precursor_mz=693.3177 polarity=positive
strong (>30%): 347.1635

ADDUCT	[2M+H]+
FORMULA	C16H19FN6O2
INSTRUMENT	Bruker timsTOF Pro 2
COLLISION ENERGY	20 eV
CCS	256.3
